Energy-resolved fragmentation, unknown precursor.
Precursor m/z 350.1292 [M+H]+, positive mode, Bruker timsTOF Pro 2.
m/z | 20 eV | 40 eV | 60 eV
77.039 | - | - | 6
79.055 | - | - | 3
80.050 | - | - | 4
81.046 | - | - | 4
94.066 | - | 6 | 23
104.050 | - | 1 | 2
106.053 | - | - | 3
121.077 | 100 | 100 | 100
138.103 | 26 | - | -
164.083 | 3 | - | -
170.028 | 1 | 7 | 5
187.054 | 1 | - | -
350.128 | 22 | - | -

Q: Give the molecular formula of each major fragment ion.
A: 138.103 C7H12N3+; 121.077 C7H9N2+; 94.066 C6H8N+
Q: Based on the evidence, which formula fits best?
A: C15H19N5O3S
Q: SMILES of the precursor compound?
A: O=S(N)(=O)c1cccc(CNC(=O)NC2CCCc3cn[nH]c32)c1
